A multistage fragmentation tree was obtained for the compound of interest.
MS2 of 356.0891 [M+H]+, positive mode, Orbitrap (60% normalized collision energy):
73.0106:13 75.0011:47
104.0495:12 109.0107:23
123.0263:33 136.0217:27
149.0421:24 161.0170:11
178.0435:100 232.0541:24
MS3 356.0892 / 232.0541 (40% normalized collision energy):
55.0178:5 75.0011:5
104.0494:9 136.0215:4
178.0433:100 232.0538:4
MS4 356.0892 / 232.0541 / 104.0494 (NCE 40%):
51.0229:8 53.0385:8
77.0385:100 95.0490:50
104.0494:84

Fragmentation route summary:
C18H18N3OS2+, minus C7H8S gives C11H10N3OS+
Composition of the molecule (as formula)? C18H17N3OS2. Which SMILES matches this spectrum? CCC(Sc1ccccc1)C(=O)Nc1nnc(-c2ccccc2)s1.
